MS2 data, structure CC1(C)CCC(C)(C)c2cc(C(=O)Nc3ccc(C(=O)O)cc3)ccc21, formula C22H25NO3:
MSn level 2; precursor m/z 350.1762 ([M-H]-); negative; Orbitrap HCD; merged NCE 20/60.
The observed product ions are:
over 30%	350.1745
5 to 30%	92.0498 276.1380 290.1538 306.1851 320.1278 334.1438
up to 5%	41.9979 118.0289
